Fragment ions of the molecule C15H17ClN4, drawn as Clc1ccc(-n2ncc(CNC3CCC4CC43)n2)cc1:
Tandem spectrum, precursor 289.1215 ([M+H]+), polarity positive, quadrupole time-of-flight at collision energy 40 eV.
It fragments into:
81.071 100 C6H9+
79.055 58 C6H7+
137.016 51
192.033 50 C9H7ClN3+
102.047 27
101.039 10
77.039 9 C6H5+
165.022 4
125.003 4
111.000 2 C6H4Cl+
Collision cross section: 175.6
